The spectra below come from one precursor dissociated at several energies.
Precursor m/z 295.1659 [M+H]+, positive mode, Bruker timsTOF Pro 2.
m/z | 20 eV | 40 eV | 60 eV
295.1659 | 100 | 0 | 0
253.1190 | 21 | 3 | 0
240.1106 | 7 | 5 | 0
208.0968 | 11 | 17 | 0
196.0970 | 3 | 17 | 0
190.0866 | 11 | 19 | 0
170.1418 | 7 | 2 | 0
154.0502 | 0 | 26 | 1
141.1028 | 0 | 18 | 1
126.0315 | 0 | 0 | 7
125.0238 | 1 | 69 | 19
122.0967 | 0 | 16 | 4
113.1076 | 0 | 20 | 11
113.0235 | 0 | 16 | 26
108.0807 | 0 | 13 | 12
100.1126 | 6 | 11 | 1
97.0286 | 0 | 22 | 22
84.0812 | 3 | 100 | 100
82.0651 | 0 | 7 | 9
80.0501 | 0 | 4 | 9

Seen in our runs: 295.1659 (C15H23N2O4+) tops the low-energy scan, 84.0812 (C5H10N+) tops the high-energy scan.
FORMULA	C15H22N2O4
SMILES	CC(C)N1C(=O)CN(Cc2cc(=O)c(O)co2)CC1(C)C
